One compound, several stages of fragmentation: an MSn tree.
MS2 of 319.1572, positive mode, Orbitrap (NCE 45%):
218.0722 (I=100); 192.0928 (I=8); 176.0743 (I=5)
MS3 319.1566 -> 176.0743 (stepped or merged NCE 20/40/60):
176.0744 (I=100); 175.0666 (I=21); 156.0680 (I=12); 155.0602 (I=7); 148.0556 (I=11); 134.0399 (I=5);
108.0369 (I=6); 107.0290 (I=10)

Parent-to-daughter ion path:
C16H20FN4O2+ -(C6H11N2O2)-> C10H9FN2+
{"adduct": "[M+H]+", "formula": "C16H19FN4O2", "smiles": "CC1(NC(=O)NCc2ccc(-n3ccnc3)c(F)c2)CCOC1", "name": "1-{[3-fluoro-4-(1H-imidazol-1-yl)phenyl]methyl}-3-(3-methyloxolan-3-yl)urea"}
